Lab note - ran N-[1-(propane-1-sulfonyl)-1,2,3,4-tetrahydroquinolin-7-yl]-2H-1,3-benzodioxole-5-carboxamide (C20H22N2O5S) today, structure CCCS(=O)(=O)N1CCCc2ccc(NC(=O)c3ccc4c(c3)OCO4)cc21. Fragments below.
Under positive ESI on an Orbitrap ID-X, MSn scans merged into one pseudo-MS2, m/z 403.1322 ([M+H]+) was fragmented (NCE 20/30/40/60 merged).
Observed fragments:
65.0385  25 [C5H5+], 121.0282  15 [C7H5O2+], 149.0231  100 [C8H5O3+], 239.0577  11 [C14H9NO3+], 267.0764  26 [C15H11N2O3+], 295.1077  19 [C17H15N2O3+], 296.1155  36 [C17H16N2O3+], 403.1321  12 [C20H23N2O5S+]
